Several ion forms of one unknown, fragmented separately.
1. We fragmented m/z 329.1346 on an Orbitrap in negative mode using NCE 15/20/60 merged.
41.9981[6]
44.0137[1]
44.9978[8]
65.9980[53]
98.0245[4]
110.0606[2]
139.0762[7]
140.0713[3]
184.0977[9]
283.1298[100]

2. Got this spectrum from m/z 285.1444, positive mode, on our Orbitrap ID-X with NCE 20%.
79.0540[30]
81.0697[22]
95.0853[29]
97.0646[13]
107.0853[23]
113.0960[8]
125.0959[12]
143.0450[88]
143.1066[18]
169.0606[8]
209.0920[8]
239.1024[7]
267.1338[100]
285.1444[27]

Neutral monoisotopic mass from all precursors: 284.1364 from 329.1346 as [M+HCOO]-; 284.1371 from 285.1444 as [M+H]+.
{"formula": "C13H20N2O5", "fragments": "from the [M+H]+ precursor, 267.1338 C13H19N2O4+; 143.0450 C5H7N2O3+; 107.0853 C8H11+; 95.0853 C7H11+; 79.0540 C6H7+", "smiles": "COc1cc(C(=O)NC(CCO)C2CCOCC2)on1"}
